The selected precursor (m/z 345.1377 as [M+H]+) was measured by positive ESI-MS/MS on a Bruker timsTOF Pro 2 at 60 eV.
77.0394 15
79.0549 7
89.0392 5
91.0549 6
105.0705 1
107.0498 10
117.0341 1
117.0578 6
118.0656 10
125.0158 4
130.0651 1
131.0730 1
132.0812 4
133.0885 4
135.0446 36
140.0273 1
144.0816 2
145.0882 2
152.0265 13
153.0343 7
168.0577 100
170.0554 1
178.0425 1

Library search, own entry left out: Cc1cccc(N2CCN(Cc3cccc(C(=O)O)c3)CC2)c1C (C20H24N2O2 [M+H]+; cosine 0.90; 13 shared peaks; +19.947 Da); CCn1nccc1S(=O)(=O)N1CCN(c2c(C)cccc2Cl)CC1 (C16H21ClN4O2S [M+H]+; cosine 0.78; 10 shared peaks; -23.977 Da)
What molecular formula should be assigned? C19H21ClN2O2
Structure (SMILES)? Cc1ccc(Cl)cc1N1CCN(Cc2cccc(C(=O)O)c2)CC1
